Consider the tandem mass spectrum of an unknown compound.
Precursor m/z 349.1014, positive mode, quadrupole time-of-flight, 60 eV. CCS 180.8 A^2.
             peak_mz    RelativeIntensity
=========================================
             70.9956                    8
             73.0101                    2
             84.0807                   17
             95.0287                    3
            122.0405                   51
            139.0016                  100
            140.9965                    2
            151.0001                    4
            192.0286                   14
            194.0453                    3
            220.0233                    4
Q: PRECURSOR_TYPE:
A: [M+H]+
Q: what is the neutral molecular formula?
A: C17H17FN2O3S
Q: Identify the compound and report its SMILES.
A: Cc1nc(-c2ccc(F)cc2)sc1C(=O)N1CCCC(C(=O)O)C1
